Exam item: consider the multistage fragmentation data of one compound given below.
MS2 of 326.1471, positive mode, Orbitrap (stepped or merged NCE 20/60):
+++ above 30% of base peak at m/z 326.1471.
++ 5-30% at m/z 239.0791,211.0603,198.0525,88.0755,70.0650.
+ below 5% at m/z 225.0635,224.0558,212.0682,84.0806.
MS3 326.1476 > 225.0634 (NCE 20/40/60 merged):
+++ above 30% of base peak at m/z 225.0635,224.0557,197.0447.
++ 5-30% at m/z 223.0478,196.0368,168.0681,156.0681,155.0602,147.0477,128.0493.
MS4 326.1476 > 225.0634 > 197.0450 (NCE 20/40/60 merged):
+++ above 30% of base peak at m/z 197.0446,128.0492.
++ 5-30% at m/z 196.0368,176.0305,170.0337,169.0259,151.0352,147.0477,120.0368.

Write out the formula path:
C16H19F3N3O+ -(C5H11NO)-> C11H8F3N2+ -(CH2N)-> C10H6F3N+
1. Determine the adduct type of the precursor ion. [M+H]+
2. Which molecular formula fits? C16H18F3N3O
3. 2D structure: OCCN1CCN(c2ccnc3cc(C(F)(F)F)ccc23)CC1
